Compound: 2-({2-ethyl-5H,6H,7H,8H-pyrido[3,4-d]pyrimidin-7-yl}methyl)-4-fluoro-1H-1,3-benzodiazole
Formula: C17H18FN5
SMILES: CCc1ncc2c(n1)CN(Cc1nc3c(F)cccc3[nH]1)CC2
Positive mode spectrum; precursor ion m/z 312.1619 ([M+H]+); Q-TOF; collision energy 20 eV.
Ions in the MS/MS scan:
312.1629:248 176.1187:999 163.1106:733 162.1032:538 151.0671:504 149.0515:20
